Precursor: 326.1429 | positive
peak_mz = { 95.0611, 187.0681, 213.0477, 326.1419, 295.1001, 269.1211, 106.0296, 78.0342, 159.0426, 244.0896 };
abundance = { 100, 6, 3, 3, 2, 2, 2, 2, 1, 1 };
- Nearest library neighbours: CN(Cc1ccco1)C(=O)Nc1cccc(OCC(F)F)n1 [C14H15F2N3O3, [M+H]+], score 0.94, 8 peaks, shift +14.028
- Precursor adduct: [M+H]+
- Identify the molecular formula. C14H17F2N5O2
- The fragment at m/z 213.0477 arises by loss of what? C5H11N3
- Translate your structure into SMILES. CN(Cc1cnn(C)c1)C(=O)Nc1cccc(OCC(F)F)n1
- Instrument: Bruker timsTOF Pro 2
- Energy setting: stepped 20/40/60 eV
- CCS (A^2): 174.4
